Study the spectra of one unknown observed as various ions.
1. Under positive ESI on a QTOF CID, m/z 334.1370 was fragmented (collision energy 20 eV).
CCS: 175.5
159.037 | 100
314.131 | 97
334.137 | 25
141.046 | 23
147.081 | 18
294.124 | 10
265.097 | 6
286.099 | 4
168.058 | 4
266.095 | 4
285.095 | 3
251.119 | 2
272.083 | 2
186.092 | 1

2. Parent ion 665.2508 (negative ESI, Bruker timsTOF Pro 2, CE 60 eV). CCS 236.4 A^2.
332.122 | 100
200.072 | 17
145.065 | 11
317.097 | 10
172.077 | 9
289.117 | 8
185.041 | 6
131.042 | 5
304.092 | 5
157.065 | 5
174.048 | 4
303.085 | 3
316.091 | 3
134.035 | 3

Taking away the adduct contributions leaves 333.1297 from 334.1370 as [M+H]+, 333.1290 from 665.2508 as [2M-H]-.
formula: C17H17F2N3O2
fragments: from the [M+H]+ precursor, 314.131 C17H17FN3O2+, 294.124 C17H16N3O2+, 265.097 C16H13N2O2+, 159.037 C6H5F2N2O+, 141.046 C6H6FN2O+
smiles: Cn1cc(C(=O)N2Cc3ccc(O)cc3C3(CC3)C2)c(C(F)F)n1
